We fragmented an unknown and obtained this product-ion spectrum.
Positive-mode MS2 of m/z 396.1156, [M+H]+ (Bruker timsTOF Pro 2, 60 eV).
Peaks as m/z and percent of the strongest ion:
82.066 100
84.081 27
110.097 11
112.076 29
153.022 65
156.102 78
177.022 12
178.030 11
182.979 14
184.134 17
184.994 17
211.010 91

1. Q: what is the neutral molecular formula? C18H22ClN3O3S
2. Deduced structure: CCOC(=O)C1CCN(C(=O)C(C)Sc2nc3ccc(Cl)cc3[nH]2)CC1
3. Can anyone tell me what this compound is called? ethyl 1-{2-[(6-chloro-1H-1,3-benzodiazol-2-yl)sulfanyl]propanoyl}piperidine-4-carboxylate
